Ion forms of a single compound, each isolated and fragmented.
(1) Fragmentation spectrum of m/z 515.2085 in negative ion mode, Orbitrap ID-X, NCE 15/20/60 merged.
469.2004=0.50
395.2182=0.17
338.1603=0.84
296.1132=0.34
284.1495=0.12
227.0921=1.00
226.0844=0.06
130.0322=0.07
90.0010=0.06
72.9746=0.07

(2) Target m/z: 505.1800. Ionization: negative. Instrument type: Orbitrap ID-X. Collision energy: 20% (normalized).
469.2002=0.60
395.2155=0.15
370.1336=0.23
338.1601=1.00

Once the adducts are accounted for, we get 470.2103 from 515.2085 as [M+HCOO]-, 470.2106 from 505.1800 as [M+Cl]-.
Question: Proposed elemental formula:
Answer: C23H30N6O3S
Question: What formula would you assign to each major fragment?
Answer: from the [M+HCOO]- precursor, 469.2004 C23H29N6O3S-
Question: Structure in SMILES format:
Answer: CCCn1c(=O)c2ccc(C(=O)NC3CCCC3)cc2n2c(SCC(=O)NC(C)C)nnc12
